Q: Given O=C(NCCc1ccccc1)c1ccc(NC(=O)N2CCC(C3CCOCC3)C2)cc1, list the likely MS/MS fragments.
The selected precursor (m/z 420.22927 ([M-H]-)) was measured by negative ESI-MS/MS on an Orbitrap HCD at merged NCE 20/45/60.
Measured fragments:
41.99820 (23) "CNO-", 91.05547 (3) "C7H7-", 92.05036 (17) "C6H6N-", 118.02972 (8) "C7H4NO-", 149.01245 (2), 161.03543 (13) "C8H5N2O2-", 173.03618 (2) "C9H5N2O2-", 265.09824 (40) "C16H13N2O2-", 272.15442 (2) "C16H20N2O2-", 273.16095 (3) "C16H21N2O2-", 316.16707 (5) "C17H22N3O3-", 420.22975 (100) "C25H30N3O3-"
